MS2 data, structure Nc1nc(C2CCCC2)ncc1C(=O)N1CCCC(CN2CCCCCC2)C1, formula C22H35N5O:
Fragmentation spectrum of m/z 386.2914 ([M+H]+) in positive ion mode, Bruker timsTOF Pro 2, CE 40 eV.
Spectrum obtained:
m/e: 98.097 112.113 190.098 192.114 197.202 223.181 274.192 287.188 386.293
Relative: 7 16 100 19 31 3 2 8 55
annotation: [C6H12N+] [C7H14N+] [C10H12N3O+] [C10H14N3O+] [C12H25N2+] [C13H23N2O+] [C16H24N3O+] [C16H23N4O+] [C22H36N5O+]
